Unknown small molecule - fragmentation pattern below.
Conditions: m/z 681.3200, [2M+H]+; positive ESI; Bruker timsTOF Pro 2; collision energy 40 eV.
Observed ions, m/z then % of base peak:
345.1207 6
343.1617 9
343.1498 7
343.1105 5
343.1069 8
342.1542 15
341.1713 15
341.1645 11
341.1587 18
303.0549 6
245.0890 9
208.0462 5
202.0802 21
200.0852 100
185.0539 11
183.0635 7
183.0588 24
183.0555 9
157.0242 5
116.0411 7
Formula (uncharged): C17H25ClN2O3
Translate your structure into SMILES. CCOc1ccc(Cl)cc1CCNC(=O)NC1CCC(O)CC1
